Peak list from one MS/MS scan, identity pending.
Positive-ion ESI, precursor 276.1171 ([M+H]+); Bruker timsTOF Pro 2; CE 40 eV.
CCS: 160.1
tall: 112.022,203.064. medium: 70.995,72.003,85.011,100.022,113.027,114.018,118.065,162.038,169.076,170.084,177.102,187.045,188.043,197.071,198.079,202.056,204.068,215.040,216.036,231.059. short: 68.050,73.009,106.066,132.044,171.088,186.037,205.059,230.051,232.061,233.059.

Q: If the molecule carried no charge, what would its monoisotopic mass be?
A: 275.1092
Q: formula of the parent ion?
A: C14H18N3OS+
Q: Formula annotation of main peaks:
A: 231.059 C12H11N2OS+; 203.064 C11H11N2S+; 187.045 C11H9NS+; 112.022 C5H6NS+; 100.022 C4H6NS+
Q: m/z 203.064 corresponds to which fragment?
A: C11H11N2S+
Q: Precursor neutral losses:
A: C2H7N (dimethylamine or ethylamine) to 231.059
Q: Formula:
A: C14H17N3OS
Q: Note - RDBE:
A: 8
Q: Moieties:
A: amide; aniline nitrogen; benzene ring; thiazole
Q: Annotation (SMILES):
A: CCNC(=O)c1cccc(NCc2nc(C)cs2)c1
